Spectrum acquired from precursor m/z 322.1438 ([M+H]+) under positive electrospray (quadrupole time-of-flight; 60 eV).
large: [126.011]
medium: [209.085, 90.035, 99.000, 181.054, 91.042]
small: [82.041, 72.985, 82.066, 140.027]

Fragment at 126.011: C6H5ClN+. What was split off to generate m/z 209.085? C4H7N3O. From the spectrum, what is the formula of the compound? C15H20ClN5O. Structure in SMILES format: COCc1n[nH]c(C2CCCCN2Cc2ccncc2Cl)n1.
